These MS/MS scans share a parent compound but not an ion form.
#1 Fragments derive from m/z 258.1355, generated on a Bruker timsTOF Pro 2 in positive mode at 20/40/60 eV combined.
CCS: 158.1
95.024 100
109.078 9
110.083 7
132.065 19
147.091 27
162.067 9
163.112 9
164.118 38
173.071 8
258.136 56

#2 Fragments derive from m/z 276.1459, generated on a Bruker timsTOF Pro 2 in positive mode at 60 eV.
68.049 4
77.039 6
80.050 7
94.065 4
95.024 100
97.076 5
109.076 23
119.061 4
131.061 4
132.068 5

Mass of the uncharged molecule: 275.1388 from 258.1355 as [M+H-H2O]+, 275.1386 from 276.1459 as [M+H]+.
Formula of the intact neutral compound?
C13H17N5O2
Main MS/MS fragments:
from the [M+H]+ precursor, 132.068 C8H8N2+; 109.076 C6H9N2+; 97.076 C5H9N2+; 95.024 C4H3N2O+; 80.050 C5H6N+
Which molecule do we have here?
N-[(2R,3S)-2-(1,3-dimethyl-1H-pyrazol-4-yl)oxolan-3-yl]-1H-pyrazole-3-carboxamide
Translate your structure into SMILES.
Cc1nn(C)cc1C1OCCC1NC(=O)c1cc[nH]n1
